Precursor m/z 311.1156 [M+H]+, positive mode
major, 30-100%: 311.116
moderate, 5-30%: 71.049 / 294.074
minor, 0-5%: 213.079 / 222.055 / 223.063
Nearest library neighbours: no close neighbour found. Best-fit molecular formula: C15H19ClN2O3. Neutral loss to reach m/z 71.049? C11H13ClN2O2. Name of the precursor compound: N-[4-chloro-2-(4-morpholinyl)phenyl]tetrahydro-2-furancarboxamide. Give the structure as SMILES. O=C(Nc1ccc(Cl)cc1N1CCOCC1)C1CCCO1. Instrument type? Orbitrap ID-X. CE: 20% (normalized).
